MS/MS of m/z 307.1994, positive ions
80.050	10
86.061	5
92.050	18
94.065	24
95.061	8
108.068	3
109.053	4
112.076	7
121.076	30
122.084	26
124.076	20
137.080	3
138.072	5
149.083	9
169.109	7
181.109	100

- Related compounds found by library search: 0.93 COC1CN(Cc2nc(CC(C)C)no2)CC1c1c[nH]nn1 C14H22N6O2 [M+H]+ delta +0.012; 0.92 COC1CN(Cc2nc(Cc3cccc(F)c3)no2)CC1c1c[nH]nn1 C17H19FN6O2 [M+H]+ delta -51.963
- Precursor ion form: [M+H]+
- How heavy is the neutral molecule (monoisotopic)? 306.1917
- Formula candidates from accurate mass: C13H22N8O (+1.5 ppm), C12H26N4O5 (+5.9 ppm), C15H31ClN2S (+8.1 ppm), C10H26N8OS (-9.5 ppm); 14 CHNOPSFCl formulas within 10 ppm
- Write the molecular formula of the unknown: C13H22N8O
- Main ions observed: 181.109 C8H13N4O+, 94.065 C6H8N+, 92.050 C6H6N+
- Total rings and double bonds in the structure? 7
- In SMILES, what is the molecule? CC(C)(C)n1nnnc1CN1CC(OC)C(c2c[nH]nn2)C1
- Which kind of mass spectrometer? Bruker timsTOF Pro 2
- Which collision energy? 40 eV
- Collision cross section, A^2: 174.8
